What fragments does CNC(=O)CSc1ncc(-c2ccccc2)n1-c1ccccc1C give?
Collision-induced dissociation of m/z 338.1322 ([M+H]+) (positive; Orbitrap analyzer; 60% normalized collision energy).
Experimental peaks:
(177.048 25), (179.085 17), (191.063 17), (206.096 100), (207.104 14), (233.107 20), (245.107 22), (265.079 25)
